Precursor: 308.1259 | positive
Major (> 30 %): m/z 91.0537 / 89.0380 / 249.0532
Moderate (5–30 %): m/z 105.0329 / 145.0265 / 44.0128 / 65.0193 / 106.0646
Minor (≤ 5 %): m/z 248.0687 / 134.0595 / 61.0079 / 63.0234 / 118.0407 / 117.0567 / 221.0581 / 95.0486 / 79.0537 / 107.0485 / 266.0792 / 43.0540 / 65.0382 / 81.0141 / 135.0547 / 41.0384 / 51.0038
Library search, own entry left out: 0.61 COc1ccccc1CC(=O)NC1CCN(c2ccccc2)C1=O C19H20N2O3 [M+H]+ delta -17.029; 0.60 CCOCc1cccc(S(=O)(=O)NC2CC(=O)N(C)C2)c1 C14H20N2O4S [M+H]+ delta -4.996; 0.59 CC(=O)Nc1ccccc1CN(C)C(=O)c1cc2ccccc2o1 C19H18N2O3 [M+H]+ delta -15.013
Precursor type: [M+H]+
Exact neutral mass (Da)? 307.1195
Possible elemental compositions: C8H19F2N3O7 (-1.6 ppm), C9H20F3N3O3S (+2.9 ppm), C14H17F4NO2 (-3.0 ppm); 19 CHNOPSFCl formulas within 5 ppm
What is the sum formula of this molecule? C14H17F4NO2
Structure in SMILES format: CC(C)NC(=O)c1ccc(COCC(F)(F)C(F)F)cc1
Which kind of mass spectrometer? Orbitrap ID-X
CE: NCE 60%
